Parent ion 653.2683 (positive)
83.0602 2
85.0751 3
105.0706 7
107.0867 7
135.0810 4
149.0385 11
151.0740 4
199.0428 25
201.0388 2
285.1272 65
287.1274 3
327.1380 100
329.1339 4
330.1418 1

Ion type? [2M+H]+. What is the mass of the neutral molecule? 326.1300. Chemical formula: C15H22N2O4S. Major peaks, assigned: 199.0428 C9H11O3S+; 135.0810 C9H11O+; 107.0867 C8H11+; 105.0706 C8H9+; 85.0751 C4H9N2+. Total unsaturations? 6. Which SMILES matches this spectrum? COc1cc(C)c(C)cc1S(=O)(=O)N1CCN(C(C)=O)CC1. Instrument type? Bruker timsTOF Pro 2. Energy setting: stepped 20/40/60 eV. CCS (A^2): 251.5.
